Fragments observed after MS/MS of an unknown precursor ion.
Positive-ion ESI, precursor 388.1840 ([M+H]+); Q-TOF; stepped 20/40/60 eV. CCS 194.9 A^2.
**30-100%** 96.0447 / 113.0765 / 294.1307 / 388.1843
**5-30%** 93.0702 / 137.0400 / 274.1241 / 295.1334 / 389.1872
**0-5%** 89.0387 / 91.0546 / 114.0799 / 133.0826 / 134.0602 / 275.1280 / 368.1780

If [M+H]+ is correct, the neutral compound is 388.1840 - 1.0073 = 387.1767 Da.
Mass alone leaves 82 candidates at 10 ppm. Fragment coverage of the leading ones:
C14H23F2N9S +0.5 ppm, 83%
C18H24F3N3O3 -0.7 ppm, 80%
C21H23F2N3O2 +2.3 ppm, 88%
C11H21F4N9O2 +3.3 ppm, 82%
C16H24ClF2N7 +4.5 ppm, 81%
Formula C21H23F2N3O2 matches the most product ion signal (+2.3 ppm, 11 rings plus double bonds).
Can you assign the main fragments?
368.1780 C21H23FN3O2+, loss of hydrogen fluoride (FH)
294.1307 C16H18F2NO2+, loss of C5H6N2
274.1241 C16H17FNO2+, loss of C5H7FN2
137.0400 C8H6FO+, loss of C13H18FN3O
133.0826 C7H11F2+, loss of C14H13N3O2
113.0765 C7H10F+, loss of C14H14FN3O2
96.0447 C5H6NO+, loss of C16H18F2N2O
93.0702 C7H9+, loss of C14H15F2N3O2
91.0546 C7H7+, loss of C14H17F2N3O2; benzyl/tropylium
The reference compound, c1cc(C(=O)Nc2ccncc2)ccc1CNC(=O)C1(C)CCC(F)(F)CC1, has the formula C21H23F2N3O2.
